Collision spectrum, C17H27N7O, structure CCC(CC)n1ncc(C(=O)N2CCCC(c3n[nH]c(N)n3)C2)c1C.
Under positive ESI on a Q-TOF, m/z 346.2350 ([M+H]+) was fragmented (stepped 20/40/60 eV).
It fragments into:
+++ >30%: 109.040 179.119 346.236. ++ 5-30%: 194.104. + <5%: 82.028 153.139.
